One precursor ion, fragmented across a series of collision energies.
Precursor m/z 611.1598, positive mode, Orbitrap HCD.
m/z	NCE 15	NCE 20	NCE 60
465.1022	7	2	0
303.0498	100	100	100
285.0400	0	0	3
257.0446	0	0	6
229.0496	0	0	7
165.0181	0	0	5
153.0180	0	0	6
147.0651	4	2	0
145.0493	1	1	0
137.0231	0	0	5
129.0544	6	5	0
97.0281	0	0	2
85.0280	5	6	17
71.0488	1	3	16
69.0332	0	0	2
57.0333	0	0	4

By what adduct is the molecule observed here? [M+H]+. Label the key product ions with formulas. 303.0498 C15H11O7+, 85.0280 C4H5O2+, 71.0488 C4H7O+. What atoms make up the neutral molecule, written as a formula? C27H30O16. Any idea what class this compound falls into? Flavonoids / Flavonoid glycosides. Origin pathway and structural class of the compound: Shikimates and Phenylpropanoids > Flavonoids > Flavonols. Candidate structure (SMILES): O1C(C)C(O)C(O)C(O)C1OCC1OC(Oc2c(-c3ccc(O)c(O)c3)oc3cc(O)cc(O)c3c2=O)C(O)C(O)C1O. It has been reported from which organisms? Hypericum perforatum, Styphnolobium japonicum, Vitis vinifera, among others.
